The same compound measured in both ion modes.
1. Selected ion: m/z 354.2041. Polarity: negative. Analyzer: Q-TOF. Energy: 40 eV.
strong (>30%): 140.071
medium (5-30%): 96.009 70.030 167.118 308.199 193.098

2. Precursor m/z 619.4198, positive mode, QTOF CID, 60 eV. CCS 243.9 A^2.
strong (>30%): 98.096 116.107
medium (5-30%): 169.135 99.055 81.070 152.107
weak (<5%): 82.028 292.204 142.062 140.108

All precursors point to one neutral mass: 309.2059 from 354.2041 as [M+HCOO]-, 309.2063 from 619.4198 as [2M+H]+.
Formula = C16H27N3O3
Fragments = from the [M+HCOO]- precursor, 308.199 C16H26N3O3-; 167.118 C9H15N2O-; 140.071 C7H10NO2-; 96.009 C4H2NO2-; 70.030 C3H4NO-
Name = 1-(2-hydroxycyclohexyl)-3-{[3-(pentan-3-yl)-1,2-oxazol-5-yl]methyl}urea
Smiles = OC1CCCCC1NC(=O)NCc1cc(C(CC)CC)no1
